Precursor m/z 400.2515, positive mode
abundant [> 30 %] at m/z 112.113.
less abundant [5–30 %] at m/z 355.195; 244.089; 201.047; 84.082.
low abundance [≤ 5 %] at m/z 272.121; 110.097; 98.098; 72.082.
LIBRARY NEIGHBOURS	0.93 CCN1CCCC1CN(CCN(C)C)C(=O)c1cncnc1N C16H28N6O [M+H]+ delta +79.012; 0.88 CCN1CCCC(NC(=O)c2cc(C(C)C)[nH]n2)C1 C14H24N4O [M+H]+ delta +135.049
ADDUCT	[M+H]+
CANDIDATE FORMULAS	C13H33N7O7 (+0.2 ppm), C21H37NO4S (-0.3 ppm), C22H30FN5O (+2.0 ppm), C18H35F2NO6 (+2.5 ppm); 44 CHNOPSFCl formulas within 10 ppm
FORMULA	C22H30FN5O
PRECURSOR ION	C22H31FN5O+
FRAGMENTS	355.195 C20H24FN4O+; 244.089 C13H11FN3O+; 201.047 C11H6FN2O+; 112.113 C7H14N+; 98.098 C6H12N+; 84.082 C5H10N+
GROUPS	amide, tertiary amine, benzene ring, pyrrolidine, pyrimidine, aryl fluoride
SMILES	CCN1CCCC1CN(CCN(C)C)C(=O)c1ccc(-c2cncnc2)cc1F
INSTRUMENT	Bruker timsTOF Pro 2
COLLISION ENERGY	40 eV
CCS	200.5
